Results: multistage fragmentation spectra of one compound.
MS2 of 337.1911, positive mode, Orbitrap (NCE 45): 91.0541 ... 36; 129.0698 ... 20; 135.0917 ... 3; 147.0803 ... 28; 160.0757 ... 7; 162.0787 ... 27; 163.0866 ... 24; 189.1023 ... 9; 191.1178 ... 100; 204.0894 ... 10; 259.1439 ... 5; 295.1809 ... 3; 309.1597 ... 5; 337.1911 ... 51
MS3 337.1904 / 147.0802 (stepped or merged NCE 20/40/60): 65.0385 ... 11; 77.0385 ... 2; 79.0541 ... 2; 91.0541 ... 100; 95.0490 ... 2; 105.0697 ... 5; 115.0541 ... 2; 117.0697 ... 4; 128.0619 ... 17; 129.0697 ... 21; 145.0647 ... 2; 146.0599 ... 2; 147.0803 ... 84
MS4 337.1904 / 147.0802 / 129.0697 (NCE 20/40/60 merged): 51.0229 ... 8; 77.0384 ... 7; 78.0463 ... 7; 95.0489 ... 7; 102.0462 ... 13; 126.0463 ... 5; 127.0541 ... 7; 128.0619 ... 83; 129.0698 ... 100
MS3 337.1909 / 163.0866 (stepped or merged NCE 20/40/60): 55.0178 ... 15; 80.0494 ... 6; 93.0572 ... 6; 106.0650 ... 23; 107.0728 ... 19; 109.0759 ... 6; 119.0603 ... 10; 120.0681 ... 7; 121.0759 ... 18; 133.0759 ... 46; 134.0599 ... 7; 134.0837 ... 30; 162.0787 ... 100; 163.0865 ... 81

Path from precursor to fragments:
C21H25N2O2+, minus C11H14N2O gives C10H11O+, minus H2O gives C10H9+
C21H25N2O2+, minus C12H14O gives C9H11N2O+
{"adduct": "[M+H]+", "formula": "C21H24N2O2", "smiles": "CCN1C(=O)CCc2cc(NC(=O)CCCc3ccccc3)ccc21"}
